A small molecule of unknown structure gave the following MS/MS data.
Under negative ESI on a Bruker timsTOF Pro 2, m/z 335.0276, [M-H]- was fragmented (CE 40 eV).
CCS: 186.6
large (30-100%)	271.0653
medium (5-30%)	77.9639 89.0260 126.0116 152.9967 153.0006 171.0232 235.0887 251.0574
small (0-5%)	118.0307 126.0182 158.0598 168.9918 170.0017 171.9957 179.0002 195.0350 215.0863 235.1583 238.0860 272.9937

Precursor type [M-H]-; M(neutral) = 335.0276 + 1.0073 = 336.0349 Da.
Of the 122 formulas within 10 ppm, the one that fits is C12H14ClFN2O4S (+0.6 ppm, RDBE 6).
Can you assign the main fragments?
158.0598 C10H8NO-, loss of C2H5ClFNO3S
126.0116 C6H5ClN-, loss of C6H8FNO4S
118.0307 C4H5FNO2-, loss of C8H8ClNO2S
77.9639 NO2S-, loss of C12H13ClFNO2
Substructures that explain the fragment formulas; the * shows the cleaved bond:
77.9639 *S(N)(=O)=O
Assigned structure NS(=O)(=O)c1ccc(C(=O)N2CCOC(CF)C2)cc1Cl; molecular formula C12H14ClFN2O4S.
